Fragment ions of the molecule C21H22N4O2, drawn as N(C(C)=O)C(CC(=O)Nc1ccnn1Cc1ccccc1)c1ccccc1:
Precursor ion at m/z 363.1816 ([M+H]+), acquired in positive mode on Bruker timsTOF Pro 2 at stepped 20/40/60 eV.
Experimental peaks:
91.0545 : 100 / 174.1036 : 65 / 363.1829 : 35 / 304.1456 : 30 / 106.0656 : 24
131.0499 : 22 / 148.0766 : 19 / 190.0870 : 12 / 103.0548 : 8 / 262.1349 : 5
200.0830 : 4 / 96.0561 : 3
CCS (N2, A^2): 193.7
